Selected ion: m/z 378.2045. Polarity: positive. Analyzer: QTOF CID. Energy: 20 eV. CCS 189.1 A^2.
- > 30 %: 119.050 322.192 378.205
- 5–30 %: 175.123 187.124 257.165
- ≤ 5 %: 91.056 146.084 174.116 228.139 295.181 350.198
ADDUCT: [M+H]+
NEUTRAL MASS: 377.1964
FRAGMENTS: 257.165 C16H21N2O+, 187.124 C12H15N2+, 119.050 C8H7O+
FORMULA: C20H23N7O
SMILES: Cc1ccccc1C(=O)NCC12CCCC1CN(c1ccc3nnnn3n1)C2
